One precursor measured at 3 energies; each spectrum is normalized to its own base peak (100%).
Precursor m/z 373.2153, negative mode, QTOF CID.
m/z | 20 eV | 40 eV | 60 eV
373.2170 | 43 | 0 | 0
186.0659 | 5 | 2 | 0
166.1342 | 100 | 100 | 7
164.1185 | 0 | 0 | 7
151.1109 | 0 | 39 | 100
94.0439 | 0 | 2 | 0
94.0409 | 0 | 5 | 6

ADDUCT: [M-H]-
FRAGMENTS: 166.1342 C9H16N3-
FORMULA: C19H27FN6O
SMILES: CC(C)CCc1cc(NC(=O)NC2CCN(c3ncccc3F)C2)n(C)n1
